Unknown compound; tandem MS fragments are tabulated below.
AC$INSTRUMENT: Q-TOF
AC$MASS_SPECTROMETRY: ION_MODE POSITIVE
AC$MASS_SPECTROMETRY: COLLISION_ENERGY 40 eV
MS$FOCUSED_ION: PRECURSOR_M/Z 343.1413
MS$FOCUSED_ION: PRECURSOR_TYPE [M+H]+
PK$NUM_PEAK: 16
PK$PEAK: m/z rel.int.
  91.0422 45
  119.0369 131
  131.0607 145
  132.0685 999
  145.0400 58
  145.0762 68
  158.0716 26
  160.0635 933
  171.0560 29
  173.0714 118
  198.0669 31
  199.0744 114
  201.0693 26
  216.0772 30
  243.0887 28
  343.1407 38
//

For [M+H]+ the neutral molecule weighs 343.1413 - 1.0073 = 342.1340.
Elemental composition C17H18N4O4 (+3.6 ppm, RDBE 11), picked from 67 formulas within 10 ppm.
Annotated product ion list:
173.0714 C10H9N2O+, loss of C7H10N2O3
160.0635 C9H8N2O+, loss of C8H11N2O3
145.0762 C9H9N2+, loss of C8H10N2O4
145.0400 C8H5N2O+, loss of C9H14N2O3
132.0685 C8H8N2+, loss of C9H11N2O4
131.0607 C8H7N2+, loss of C9H12N2O4
Conclusion: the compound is c1nccc2nc(C)c(OCc3nnc(C4(OC)CCOC4)o3)cc12, formula C17H18N4O4.
